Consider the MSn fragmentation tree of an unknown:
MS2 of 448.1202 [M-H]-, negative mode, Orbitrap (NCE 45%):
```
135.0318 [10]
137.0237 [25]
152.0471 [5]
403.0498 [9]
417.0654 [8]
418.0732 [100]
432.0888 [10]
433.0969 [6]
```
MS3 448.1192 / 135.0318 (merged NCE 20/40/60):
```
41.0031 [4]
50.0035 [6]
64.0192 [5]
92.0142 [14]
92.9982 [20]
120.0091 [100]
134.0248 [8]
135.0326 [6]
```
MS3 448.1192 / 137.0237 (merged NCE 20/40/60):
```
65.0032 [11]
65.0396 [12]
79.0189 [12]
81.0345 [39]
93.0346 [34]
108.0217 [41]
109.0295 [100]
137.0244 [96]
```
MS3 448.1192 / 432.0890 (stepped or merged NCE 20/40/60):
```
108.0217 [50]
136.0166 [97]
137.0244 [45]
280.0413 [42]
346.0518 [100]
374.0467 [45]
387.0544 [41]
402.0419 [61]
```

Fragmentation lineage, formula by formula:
C25H19FNO6-, minus CH4 gives C24H15FNO6-
1. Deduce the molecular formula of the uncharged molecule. C25H20FNO6
2. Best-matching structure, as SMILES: COc1cc(C(=O)Nc2ccc3oc(-c4ccccc4F)cc(=O)c3c2)cc(OC)c1OC
